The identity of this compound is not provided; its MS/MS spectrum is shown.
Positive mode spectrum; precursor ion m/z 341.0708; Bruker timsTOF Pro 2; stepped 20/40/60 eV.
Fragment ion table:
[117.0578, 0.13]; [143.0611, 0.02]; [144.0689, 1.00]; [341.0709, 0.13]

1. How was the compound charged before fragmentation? [M+H]+
2. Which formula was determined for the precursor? C16H13N4O3S+
3. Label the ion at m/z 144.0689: C9H8N2+
4. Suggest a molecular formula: C16H12N4O3S
5. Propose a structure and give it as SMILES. Cc1noc2ncc(S(=O)(=O)Nc3cccc4cccnc34)cc12
